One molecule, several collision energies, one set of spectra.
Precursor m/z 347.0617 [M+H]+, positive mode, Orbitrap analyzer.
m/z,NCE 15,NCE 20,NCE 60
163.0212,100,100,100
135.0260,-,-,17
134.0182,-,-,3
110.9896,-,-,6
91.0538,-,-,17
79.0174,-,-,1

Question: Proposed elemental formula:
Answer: C17H15ClN2O2S
Question: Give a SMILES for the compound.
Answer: c1cc(CNC(=O)NCc2ccc(-c3ccsc3)o2)ccc1Cl
